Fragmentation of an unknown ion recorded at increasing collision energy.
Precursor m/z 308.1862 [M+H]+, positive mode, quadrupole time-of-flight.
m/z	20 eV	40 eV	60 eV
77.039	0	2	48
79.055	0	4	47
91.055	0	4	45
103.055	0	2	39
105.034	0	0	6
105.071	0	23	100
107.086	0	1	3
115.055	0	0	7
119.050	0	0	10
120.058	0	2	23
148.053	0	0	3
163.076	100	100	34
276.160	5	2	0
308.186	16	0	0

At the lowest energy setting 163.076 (C10H11O2+) is the base peak; at the highest, 105.071 (C8H9+) is.
Formula	C17H25NO4
Smiles	COC1CC(COC)N(C(=O)c2cc(C)c(OC)c(C)c2)C1
